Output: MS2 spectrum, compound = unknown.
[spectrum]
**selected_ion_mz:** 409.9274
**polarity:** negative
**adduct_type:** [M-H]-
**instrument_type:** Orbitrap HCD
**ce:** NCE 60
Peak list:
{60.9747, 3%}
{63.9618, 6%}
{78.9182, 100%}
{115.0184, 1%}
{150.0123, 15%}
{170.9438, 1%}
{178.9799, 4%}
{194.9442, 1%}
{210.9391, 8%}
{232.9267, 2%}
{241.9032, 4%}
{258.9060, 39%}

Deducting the [M-H]- adduct from the precursor gives 409.9274 + 1.0073 = 410.9347 Da.
Allowing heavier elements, C14H10BrN3O3S2 fits at 0.0 ppm (RDBE 11).
Going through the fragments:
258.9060 C8H4BrO3S-, loss of C6H5N3S
78.9182 Br-, loss of C14H9N3O3S2; bromide
63.9618 O2S-, loss of C14H9BrN3OS
60.9747 CHOS-, loss of C13H8BrN3O2S
Give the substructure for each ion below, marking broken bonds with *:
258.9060 *C(=O)CS(=O)(=O)c1ccc(Br)cc1
Correct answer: O=C(CS(=O)(=O)c1ccc(Br)cc1)Nc1cccc2nsnc12 with formula C14H10BrN3O3S2
